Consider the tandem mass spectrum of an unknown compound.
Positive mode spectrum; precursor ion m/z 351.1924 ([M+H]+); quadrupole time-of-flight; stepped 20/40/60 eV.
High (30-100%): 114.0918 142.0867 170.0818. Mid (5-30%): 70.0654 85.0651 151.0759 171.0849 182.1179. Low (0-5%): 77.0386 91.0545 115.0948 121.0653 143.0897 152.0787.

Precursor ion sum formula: C18H27N2O5+. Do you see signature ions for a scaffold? 91.0545 = benzyl/tropylium; 77.0386 = phenyl. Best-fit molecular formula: C18H26N2O5. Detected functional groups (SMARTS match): amide, lactam, alcohol, methoxy, benzene ring. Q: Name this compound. N-[(3,5-dimethoxyphenyl)methyl]-2-(3-hydroxy-2-oxoazepan-1-yl)-N-methylacetamide. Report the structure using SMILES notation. COc1cc(CN(C)C(=O)CN2CCCCC(O)C2=O)cc(OC)c1.
